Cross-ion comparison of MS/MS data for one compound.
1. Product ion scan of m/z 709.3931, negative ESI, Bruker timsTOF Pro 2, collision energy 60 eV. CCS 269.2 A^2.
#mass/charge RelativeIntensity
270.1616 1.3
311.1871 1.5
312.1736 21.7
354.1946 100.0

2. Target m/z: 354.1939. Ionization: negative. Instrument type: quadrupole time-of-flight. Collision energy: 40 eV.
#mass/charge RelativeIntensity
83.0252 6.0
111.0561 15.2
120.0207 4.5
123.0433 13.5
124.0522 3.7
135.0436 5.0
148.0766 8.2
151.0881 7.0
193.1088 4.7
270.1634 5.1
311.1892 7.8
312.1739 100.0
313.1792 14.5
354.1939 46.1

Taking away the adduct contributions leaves 355.2002 from 709.3931 as [2M-H]-; 355.2012 from 354.1939 as [M-H]-.
1. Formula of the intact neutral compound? C19H25N5O2
2. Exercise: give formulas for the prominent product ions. from the [M-H]- precursor, 311.1892 C18H23N4O-; 193.1088 C9H13N4O-; 148.0766 C9H10NO-; 120.0207 C5H2N3O-; 111.0561 C5H7N2O-
3. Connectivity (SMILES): CCc1ccccc1C(=O)N1CCC(N(C)Cc2cc(=O)[nH]c(N)n2)C1
